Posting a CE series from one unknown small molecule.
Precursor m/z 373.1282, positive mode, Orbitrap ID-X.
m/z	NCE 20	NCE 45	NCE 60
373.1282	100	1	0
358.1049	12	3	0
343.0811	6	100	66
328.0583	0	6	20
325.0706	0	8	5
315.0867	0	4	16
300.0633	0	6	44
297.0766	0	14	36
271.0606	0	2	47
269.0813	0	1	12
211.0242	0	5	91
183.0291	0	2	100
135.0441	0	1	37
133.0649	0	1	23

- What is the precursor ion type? [M+H]+
- Interpreted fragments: 358.1049 C19H18O7+, 343.0811 C18H15O7+, 315.0867 C17H15O6+, 297.0766 C17H13O5+
- Which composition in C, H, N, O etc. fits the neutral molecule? C20H20O7
- Biosynthetic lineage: Shikimates and Phenylpropanoids / Flavonoids
- Structure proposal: COc1ccc(-c2cc(=O)c3c(OC)c(OC)c(OC)c(OC)c3o2)cc1
- Best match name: Tangeretin
- Reference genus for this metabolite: Citrus
